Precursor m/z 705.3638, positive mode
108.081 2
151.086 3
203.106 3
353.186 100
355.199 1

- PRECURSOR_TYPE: [2M+H]+
- What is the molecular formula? C21H24N2O3
- Precursor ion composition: C42H49N4O6+
- Which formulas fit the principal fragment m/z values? 353.186 C21H25N2O3+
- Propose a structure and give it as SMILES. Cc1cnccc1CC(=O)NC1(c2ccc3c(c2)OCCO3)CCCC1
- Instrument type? Bruker timsTOF Pro 2
- CE: 40 eV
- Collision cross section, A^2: 265.0
